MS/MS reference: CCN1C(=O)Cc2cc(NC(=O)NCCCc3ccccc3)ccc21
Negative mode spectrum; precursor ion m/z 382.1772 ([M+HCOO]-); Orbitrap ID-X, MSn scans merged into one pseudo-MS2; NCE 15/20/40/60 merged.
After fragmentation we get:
intense, > 30 % at m/z 175.087 [C10H11N2O-] 336.171 [C20H22N3O2-].
moderate, 5–30 % at m/z 44.998 146.048 [C8H6N2O-].
faint, ≤ 5 % at m/z 147.056 [C8H7N2O-].
